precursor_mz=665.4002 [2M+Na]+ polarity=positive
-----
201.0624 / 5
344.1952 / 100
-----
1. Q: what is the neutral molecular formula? C17H27N3O3
2. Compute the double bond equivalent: 6
3. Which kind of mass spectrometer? Bruker timsTOF Pro 2
4. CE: 40 eV
5. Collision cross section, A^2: 267.3
